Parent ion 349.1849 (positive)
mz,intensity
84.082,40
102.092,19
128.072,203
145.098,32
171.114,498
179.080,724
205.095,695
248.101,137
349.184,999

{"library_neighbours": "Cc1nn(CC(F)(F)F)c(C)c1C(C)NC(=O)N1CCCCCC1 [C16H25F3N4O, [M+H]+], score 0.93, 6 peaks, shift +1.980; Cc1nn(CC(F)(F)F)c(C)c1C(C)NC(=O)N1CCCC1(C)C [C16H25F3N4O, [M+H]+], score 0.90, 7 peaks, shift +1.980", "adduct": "[M+H]+", "candidate_formulas": "C15H23F3N4O2 (+0.9 ppm), C12H24F4N4O3 (-2.4 ppm), C10H21F5N8 (-9.5 ppm); 43 CHNOPSFCl formulas within 10 ppm", "formula": "C15H23F3N4O2", "fragments": "248.101 C10H13F3N3O+; 205.095 C9H12F3N2+; 179.080 C7H10F3N2+; 171.114 C8H15N2O2+; 145.098 C6H13N2O2+; 128.072 C6H10NO2+; 84.082 C5H10N+", "groups": "alcohol; urea; piperidine; pyrazole; trifluoromethyl", "smiles": "Cc1nn(CC(F)(F)F)c(C)c1C(C)NC(=O)N1CCCC(O)C1", "name": "N-{1-[3,5-dimethyl-1-(2,2,2-trifluoroethyl)-1H-pyrazol-4-yl]ethyl}-3-hydroxypiperidine-1-carboxamide", "instrument": "Bruker timsTOF Pro 2", "collision_energy": "20 eV", "ccs": "179.4"}
